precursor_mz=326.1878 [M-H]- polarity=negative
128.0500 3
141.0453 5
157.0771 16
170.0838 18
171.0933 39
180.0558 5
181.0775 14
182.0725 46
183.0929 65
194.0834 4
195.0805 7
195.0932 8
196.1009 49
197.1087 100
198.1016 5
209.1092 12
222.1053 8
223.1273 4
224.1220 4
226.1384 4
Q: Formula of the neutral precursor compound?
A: C19H25N3O2
Q: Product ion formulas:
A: 197.1087 C13H13N2-; 196.1009 C13H12N2-; 183.0929 C12H11N2-; 182.0725 C11H8N3-; 181.0775 C12H9N2-; 171.0933 C11H11N2-; 170.0838 C11H10N2-; 157.0771 C10H9N2-
Q: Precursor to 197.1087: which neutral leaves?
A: C6H11NO2
Q: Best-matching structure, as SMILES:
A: Cc1[nH]c(C2CCCN2CC2(CO)COC2)nc1-c1ccccc1
Q: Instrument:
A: Bruker timsTOF Pro 2
Q: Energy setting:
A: 60 eV
Q: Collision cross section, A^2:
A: 184.6
